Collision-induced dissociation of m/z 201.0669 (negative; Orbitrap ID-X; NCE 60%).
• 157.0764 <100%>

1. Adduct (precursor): [M-H]-
2. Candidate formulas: C11H10N2O2 (-0.3 ppm), C8H14ClF3 (+2.8 ppm), C6H11ClN6 (+4.0 ppm), C6H13F3N2S (-4.8 ppm)
3. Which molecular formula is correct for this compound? C11H10N2O2
4. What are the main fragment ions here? 157.0764 C10H9N2-
5. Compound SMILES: Cc1nnc2ccc(C(=O)O)cc2c1C
6. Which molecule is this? 3,4-dimethylcinnoline-6-carboxylic acid
